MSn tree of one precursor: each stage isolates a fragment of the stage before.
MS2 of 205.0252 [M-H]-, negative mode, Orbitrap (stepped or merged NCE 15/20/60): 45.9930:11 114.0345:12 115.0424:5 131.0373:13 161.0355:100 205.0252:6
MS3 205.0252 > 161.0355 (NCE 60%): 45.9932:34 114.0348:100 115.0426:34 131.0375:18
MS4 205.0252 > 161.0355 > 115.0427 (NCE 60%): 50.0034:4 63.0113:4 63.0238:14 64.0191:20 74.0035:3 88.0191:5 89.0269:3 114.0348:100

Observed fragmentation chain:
C9H5N2O4- -(CO2)-> C8H5N2O2- -(NO2)-> C8H5N-
1. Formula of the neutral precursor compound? C9H6N2O4
2. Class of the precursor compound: Organoheterocyclic compounds > Indoles and derivatives > Indolecarboxylic acids and derivatives
3. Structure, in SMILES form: O=C(O)c1cc2cccc([N+](=O)[O-])c2[nH]1
4. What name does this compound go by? 7-Nitroindole-2-carboxylic acid
